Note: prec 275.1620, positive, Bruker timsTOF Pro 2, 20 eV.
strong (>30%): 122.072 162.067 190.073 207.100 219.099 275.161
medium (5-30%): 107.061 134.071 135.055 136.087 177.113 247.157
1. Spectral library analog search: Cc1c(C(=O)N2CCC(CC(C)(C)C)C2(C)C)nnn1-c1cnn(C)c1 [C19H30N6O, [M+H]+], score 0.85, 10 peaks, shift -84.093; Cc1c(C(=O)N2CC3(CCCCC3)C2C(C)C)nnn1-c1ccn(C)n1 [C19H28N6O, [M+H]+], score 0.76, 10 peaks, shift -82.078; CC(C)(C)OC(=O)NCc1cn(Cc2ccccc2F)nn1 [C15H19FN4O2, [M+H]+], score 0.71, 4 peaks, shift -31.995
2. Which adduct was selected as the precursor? [M+H]+
3. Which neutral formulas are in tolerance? C13H18N6O (+1.9 ppm), C7H20F2N6O3 (-6.5 ppm), C8H18F4N6 (+6.6 ppm); 14 CHNOPSFCl formulas within 10 ppm
4. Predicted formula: C13H18N6O
5. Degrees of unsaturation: 8
6. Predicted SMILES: Cc1c(C(=O)NC2CC2(C)C)nnn1-c1cnn(C)c1
7. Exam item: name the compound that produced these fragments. N-[(1S)-2,2-dimethylcyclopropyl]-5-methyl-1-(1-methyl-1H-pyrazol-4-yl)-1H-1,2,3-triazole-4-carboxamide
